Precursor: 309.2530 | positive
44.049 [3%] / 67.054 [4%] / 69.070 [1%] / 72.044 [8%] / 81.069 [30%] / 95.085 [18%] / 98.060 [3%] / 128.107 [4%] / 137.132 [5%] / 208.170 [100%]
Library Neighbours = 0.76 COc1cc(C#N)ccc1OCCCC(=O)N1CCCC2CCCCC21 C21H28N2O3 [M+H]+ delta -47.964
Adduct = [M+H]+
Candidate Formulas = C13H33ClN6 (+0.7 ppm), C18H32N2O2 (-2.1 ppm), C11H29FN8O (+2.9 ppm), C11H32N8S (-4.3 ppm)
Formula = C18H32N2O2
Precursor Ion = C18H33N2O2+
Fragments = 208.170 C13H22NO+; 95.085 C7H11+; 81.069 C6H9+
Smiles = O=C(NCCN1CCC(O)CC1)C1CCCC2CCCCC21
Instrument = Orbitrap ID-X
Collision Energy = NCE 60%
